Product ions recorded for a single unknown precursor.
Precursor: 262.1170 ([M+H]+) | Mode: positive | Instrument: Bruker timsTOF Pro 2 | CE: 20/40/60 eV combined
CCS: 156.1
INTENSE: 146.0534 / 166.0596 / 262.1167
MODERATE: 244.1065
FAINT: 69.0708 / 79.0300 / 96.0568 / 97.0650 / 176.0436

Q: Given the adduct [M+H]+, what is the neutral mass? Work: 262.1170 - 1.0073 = 261.1097 Da.
Elemental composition C11H14F3N3O (+3.2 ppm, RDBE 5), picked from 14 formulas within 10 ppm.
With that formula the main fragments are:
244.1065 C11H13F3N3+, loss of water (H2O)
166.0596 C5H7F3N3+, loss of C6H8O
Parts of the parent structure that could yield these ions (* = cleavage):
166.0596 *Nc1[nH]nc(C(F)(F)F)c1C
Verdict: N-[4-methyl-3-(trifluoromethyl)-1H-pyrazol-5-yl]cyclopentanecarboxamide, formula C11H14F3N3O, SMILES Cc1c(C(F)(F)F)n[nH]c1NC(=O)C1CCCC1.
